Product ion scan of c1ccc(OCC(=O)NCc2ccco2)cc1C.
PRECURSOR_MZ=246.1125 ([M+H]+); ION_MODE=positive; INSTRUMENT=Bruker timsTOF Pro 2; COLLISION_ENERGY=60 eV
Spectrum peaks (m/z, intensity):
peak_mz int
77.039 0.055
77.048 0.047
81.034 1.000
83.049 0.021
91.055 0.609
